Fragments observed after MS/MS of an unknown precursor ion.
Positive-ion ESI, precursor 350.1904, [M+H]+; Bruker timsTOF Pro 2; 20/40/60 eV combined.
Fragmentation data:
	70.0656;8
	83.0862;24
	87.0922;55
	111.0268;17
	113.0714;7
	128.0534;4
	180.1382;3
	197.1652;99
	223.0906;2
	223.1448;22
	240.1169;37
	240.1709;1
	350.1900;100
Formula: C18H27N3O2S
Smiles: O=C(NCCc1cccs1)NC1CCN(C(=O)C2CCCCC2)C1
Name: 1-(1-cyclohexanecarbonylpyrrolidin-3-yl)-3-[2-(thiophen-2-yl)ethyl]urea
